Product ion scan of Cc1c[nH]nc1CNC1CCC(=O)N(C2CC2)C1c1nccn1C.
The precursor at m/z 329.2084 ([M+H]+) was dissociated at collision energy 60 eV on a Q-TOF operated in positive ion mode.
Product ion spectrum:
83.061|24 (C4H7N2+), 95.061|100 (C5H7N2+), 109.077|22 (C6H9N2+), 121.076|7 (C7H9N2+), 123.056|8, 123.092|21 (C7H11N2+), 133.077|8 (C8H9N2+), 136.087|16 (C7H10N3+), 148.087|8 (C8H10N3+), 150.103|44 (C8H12N3+), 178.098|17 (C9H12N3O+)
